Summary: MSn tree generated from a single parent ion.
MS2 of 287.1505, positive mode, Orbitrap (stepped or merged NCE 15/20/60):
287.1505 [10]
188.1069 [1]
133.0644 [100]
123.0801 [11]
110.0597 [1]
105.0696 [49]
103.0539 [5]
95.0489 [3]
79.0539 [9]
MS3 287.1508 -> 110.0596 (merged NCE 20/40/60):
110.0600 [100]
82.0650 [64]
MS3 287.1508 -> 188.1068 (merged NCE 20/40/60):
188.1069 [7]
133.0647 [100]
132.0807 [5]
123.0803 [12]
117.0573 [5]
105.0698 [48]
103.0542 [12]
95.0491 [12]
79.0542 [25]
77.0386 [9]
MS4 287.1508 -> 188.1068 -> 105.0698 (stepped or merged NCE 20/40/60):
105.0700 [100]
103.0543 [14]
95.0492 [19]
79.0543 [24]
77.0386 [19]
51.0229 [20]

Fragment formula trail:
C15H19N4O2+ -(C3H5N3O)-> C12H14NO+ -(C4H5NO)-> C8H9+
Name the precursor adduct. [M+H]+
Formula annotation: C15H18N4O2
SMILES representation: Cc1ccc(C)c(C(=O)N2CC(n3cc(CO)nn3)C2)c1
